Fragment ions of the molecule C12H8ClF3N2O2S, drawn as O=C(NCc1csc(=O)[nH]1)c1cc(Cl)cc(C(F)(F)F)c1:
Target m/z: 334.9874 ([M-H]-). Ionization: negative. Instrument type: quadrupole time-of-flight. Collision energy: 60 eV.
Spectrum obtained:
less abundant: 144.0201 178.9871 198.0141
abundant: 99.9859
